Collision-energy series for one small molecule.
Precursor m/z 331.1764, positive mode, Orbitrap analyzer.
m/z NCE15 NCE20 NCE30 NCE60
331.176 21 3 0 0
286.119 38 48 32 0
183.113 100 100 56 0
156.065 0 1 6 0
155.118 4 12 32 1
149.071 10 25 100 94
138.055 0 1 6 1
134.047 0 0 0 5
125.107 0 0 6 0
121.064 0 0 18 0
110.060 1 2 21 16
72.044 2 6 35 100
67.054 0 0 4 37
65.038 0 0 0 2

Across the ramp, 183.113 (C9H15N2O2+) is the base peak at the low end and 72.044 (C3H6NO+) at the high end.
Adduct: [M+H]+
Fragments: 286.119 C15H16N3O3+, 183.113 C9H15N2O2+, 155.118 C8H15N2O+, 149.071 C8H9N2O+, 110.060 C6H8NO+, 72.044 C3H6NO+, 67.054 C5H7+
Formula: C17H22N4O3
Smiles: C1CC(C(=O)N(C)c2nc3ccccc3o2)CCN1C(=O)N(C)C
